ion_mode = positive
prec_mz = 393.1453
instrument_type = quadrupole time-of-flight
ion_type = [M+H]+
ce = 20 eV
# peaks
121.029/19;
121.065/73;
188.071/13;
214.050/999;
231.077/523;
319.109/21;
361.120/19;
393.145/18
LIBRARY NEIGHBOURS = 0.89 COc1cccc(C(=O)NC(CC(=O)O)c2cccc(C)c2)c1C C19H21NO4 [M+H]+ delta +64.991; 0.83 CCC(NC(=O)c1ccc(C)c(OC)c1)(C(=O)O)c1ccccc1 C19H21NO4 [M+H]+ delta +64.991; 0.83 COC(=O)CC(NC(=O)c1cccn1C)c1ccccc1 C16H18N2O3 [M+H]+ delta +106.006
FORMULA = C22H20N2O5
GROUPS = ester, amide, methoxy, benzene ring, furan
SMILES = COC(=O)CC(NC(=O)c1ccc(NC(=O)c2ccco2)cc1)c1ccccc1
